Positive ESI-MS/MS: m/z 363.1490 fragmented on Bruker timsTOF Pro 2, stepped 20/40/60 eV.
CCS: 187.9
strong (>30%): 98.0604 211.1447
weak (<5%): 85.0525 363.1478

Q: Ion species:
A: [M+H-H2O]+
Q: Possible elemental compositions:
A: C9H24Cl2F2N10 (-2.0 ppm), C19H25ClN2O4 (+5.3 ppm), C16H27Cl2FN4O (-6.1 ppm); 103 CHNOPSFCl formulas within 10 ppm
Q: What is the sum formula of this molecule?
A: C19H25ClN2O4
Q: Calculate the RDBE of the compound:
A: 8
Q: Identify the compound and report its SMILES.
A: C1CCOc2cc(C(=O)N3CCN(CC)C4(CCOC4)C3)cc(Cl)c2O1
